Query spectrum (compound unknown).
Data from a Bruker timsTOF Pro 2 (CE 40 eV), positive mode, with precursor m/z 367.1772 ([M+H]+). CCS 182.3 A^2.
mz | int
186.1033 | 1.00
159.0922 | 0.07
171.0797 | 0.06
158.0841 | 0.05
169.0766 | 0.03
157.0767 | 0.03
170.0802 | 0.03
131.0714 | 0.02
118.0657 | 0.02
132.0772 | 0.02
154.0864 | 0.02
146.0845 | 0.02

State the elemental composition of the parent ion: C20H23N4O3+. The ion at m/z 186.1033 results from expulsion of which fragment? C9H11NO3. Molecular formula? C20H22N4O3. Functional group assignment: amide, methoxy, aniline nitrogen, benzene ring, pyrazole. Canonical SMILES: COc1ccc(NC(=O)CNc2cc(-n3cccn3)ccc2C)cc1OC. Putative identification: N-(3,4-dimethoxyphenyl)-2-{[2-methyl-5-(1H-pyrazol-1-yl)phenyl]amino}acetamide.
